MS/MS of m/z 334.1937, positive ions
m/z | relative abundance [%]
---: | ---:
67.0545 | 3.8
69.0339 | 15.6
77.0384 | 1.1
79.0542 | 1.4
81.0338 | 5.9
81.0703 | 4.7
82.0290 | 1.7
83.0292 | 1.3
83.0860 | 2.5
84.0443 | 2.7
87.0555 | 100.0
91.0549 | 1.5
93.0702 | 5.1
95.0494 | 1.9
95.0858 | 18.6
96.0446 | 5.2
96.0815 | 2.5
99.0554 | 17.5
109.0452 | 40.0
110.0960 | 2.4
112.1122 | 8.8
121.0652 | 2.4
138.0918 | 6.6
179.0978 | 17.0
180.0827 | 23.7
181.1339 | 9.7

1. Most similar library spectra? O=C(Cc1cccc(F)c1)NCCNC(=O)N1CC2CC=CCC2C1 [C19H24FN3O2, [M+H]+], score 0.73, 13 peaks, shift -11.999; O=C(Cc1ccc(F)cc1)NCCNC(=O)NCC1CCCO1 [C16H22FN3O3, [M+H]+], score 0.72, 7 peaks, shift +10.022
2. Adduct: [M+H]+
3. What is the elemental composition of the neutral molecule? C18H24FN3O2
4. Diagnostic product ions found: 109.0452 = fluorobenzyl
5. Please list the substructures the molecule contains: amide, urea, benzene ring, piperidine, pyrrolidine, aryl fluoride
6. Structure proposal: CC1(C)C2CN(C(=O)NCCNC(=O)Cc3cccc(F)c3)CC21
7. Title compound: N-[2-({6,6-dimethyl-3-azabicyclo[3.1.0]hexane-3-carbonyl}amino)ethyl]-2-(3-fluorophenyl)acetamide
8. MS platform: Bruker timsTOF Pro 2
9. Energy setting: 40 eV
10. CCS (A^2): 187.3
